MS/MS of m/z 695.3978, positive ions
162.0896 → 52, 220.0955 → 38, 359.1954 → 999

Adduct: [2M+Na]+
Neutral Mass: 336.2049
Formula: C18H28N2O4
Fragments: 220.0955 C10H15NNaO3+; 162.0896 C8H13NNaO+
Groups: carboxylic acid; amide; lactam; piperidine
Smiles: O=C(O)CCC1CCCCN1C(=O)C1CC(=O)N(C2CCCC2)C1
Instrument: Bruker timsTOF Pro 2
Collision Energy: 60 eV
Ccs: 253.6
